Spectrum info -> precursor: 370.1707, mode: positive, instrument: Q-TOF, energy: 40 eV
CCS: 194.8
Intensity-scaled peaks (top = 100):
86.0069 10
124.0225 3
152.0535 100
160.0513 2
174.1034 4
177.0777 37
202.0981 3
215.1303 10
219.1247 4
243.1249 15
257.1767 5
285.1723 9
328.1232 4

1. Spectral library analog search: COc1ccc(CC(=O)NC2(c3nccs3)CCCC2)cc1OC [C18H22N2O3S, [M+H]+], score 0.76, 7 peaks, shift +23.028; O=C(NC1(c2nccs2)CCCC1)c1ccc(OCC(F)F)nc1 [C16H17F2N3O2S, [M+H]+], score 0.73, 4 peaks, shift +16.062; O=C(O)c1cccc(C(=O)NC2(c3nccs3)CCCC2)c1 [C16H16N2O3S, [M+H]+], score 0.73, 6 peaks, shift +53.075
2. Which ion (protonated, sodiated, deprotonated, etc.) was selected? [M+H]+
3. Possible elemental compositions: C24H20FN3 (-1.9 ppm), C13H22F3N5O4 (+2.8 ppm), C19H23N5OS (+3.0 ppm), C13H25F2N5O3S (-3.2 ppm), C11H27N7O3S2 (+4.7 ppm); 65 CHNOPSFCl formulas within 10 ppm
4. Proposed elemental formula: C19H23N5OS
5. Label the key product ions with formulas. 243.1249 C13H15N4O+; 215.1303 C12H15N4+; 177.0777 C8H9N4O+; 152.0535 C8H10NS+; 86.0069 C3H4NS+
6. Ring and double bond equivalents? 11
7. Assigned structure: Cc1cc(C(=O)NC2(c3nccs3)CCCC2)c2cnn(C(C)C)c2n1
